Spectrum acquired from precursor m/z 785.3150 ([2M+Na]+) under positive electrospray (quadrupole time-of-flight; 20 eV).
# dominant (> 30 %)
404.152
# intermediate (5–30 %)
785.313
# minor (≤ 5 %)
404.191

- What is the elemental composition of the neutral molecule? C20H23N5OS
- Fragmentation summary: 404.152 C20H23N5NaOS+
